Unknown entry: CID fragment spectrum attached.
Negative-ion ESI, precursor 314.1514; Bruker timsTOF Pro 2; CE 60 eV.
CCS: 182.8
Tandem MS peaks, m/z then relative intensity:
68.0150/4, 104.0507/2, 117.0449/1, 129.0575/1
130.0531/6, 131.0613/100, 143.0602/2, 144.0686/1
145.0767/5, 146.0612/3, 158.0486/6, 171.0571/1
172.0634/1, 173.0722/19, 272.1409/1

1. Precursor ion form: [M-H]-
2. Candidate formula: C17H21N3O3
3. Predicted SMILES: Cc1ccc(NC(=O)C(N)C2CCOCC2)cc1-c1ncco1
